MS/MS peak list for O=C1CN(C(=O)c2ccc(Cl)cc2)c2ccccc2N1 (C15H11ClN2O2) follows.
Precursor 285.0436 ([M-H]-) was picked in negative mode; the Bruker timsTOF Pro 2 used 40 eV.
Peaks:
strong (>30%): 117.0464 132.0329 145.0416
medium (5-30%): 111.0004
weak (<5%): 120.0450 257.0506
